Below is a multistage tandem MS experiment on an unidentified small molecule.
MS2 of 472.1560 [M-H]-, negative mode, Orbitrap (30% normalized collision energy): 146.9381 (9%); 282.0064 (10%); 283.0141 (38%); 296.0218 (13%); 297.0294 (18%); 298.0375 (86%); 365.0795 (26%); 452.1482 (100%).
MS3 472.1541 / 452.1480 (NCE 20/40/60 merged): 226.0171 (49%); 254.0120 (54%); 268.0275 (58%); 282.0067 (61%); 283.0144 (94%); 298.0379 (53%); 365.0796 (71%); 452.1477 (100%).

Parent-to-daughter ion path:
C23H24ClFN5O3-, minus FH gives C23H23ClN5O3-
Q: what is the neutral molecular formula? C23H25ClFN5O3. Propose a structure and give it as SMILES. CNC(=O)CN1CCC(Oc2cc3c(Nc4cccc(Cl)c4F)ncnc3cc2OC)CC1. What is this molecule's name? Sapitinib.
